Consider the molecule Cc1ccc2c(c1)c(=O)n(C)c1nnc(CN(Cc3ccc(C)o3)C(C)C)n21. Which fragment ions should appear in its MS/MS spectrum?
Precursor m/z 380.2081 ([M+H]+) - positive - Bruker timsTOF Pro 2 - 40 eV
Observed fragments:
#1 95.0497 (65) C6H7O+
#2 158.0610 (3)
#3 215.0935 (100) C11H11N4O+
#4 227.0936 (23) C12H11N4O+
